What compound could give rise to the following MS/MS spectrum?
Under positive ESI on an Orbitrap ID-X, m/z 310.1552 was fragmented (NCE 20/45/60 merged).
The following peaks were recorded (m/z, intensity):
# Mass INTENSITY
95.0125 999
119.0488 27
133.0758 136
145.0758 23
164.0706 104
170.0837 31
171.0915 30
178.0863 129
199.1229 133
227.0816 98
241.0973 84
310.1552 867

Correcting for [M+H]+, the parent compound comes out at 310.1552 - 1.0073 = 309.1479 Da.
There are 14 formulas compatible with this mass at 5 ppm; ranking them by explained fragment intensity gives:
C18H19N3O2 +0.6 ppm, 100%
C8H17F2N9O2 +1.9 ppm, 91%
C15H20FN3O3 -3.1 ppm, 90%
Record: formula C18H19N3O2; mass accuracy +0.6 ppm; RDBE 11; chosen by fragment support.
Major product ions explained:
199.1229 C13H15N2+, loss of C5H5NO2
178.0863 C10H12NO2+, loss of C8H8N2
164.0706 C9H10NO2+, loss of C9H10N2
133.0758 C8H9N2+, loss of C10H11NO2
95.0125 C5H3O2+, loss of C13H17N3
Pieces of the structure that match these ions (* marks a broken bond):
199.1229 *CCCCC(*)c1nc2ccccc2n1C
178.0863 *C1CCCCN1C(=O)c1ccco1
164.0706 *CCCCN(*)C(=O)c1ccco1
133.0758 *c1nc2ccccc2n1C
We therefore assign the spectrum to Cn1c(C2CCCCN2C(=O)c2ccco2)nc2ccccc21, a compound of formula C18H19N3O2.
Stereochemistry: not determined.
